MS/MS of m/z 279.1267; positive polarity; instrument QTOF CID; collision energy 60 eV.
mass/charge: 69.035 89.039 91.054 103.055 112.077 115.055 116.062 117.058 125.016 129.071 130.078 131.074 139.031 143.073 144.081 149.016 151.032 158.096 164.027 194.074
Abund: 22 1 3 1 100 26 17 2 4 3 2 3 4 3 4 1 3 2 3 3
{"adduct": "[M+H]+", "fragments": "125.016 C7H6Cl+; 116.062 C9H8+; 115.055 C9H7+; 112.077 C6H10NO+; 69.035 C4H5O+", "diagnostic_ions": "125.016 = chlorobenzyl", "formula": "C15H19ClN2O", "name": "N-[2-(5-chloro-1,2,3,4-tetrahydroisoquinolin-2-yl)ethyl]cyclopropanecarboxamide", "smiles": "O=C(NCCN1CCc2c(Cl)cccc2C1)C1CC1"}
